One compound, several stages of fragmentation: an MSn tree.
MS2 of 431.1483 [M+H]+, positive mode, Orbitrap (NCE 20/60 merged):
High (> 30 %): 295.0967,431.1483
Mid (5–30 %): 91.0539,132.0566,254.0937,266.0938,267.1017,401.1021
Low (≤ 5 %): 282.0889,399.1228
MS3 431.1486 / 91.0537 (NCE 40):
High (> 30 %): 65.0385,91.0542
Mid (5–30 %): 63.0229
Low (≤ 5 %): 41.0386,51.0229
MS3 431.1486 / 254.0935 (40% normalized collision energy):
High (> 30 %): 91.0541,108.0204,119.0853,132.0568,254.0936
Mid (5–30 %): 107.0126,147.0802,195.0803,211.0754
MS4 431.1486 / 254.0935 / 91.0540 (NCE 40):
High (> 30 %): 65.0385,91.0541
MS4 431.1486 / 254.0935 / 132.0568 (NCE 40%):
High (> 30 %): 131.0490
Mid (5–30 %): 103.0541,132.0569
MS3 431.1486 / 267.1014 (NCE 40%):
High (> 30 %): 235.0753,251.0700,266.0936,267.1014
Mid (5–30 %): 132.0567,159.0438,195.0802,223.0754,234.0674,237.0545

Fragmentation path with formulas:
C26H23O6+, minus C19H16O6 gives C7H7+
C26H23O6+, minus C10H9O3 gives C16H14O3+, minus C9H7O3 gives C7H7+
C26H23O6+, minus C10H9O3 gives C16H14O3+, minus C7H6O2 gives C9H8O+
C26H23O6+, minus C9H8O3 gives C17H15O3+
Q: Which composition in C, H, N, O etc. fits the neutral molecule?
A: C26H22O6
Q: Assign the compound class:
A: Isoflavonoids
Q: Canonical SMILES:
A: COc1ccccc1-c1c(C)oc2cc(OCC(=O)OCc3ccccc3)ccc2c1=O
